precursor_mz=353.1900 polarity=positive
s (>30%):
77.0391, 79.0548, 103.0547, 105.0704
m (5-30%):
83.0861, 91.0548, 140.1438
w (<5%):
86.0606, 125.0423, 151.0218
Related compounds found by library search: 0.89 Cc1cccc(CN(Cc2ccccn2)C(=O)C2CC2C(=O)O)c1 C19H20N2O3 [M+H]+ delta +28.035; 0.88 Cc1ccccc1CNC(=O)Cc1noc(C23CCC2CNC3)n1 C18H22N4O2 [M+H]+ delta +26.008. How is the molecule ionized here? [M+H]+. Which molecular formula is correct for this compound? C18H28N2O3S. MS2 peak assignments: 105.0704 C8H9+, 79.0548 C6H7+, 77.0391 C6H5+. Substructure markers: 77.0391 = phenyl. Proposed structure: Cc1ccc(C)c(S(=O)(=O)NC(C)(C)C(=O)NCC2CCCC2)c1. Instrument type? Bruker timsTOF Pro 2. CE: 60 eV. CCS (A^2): 188.6.
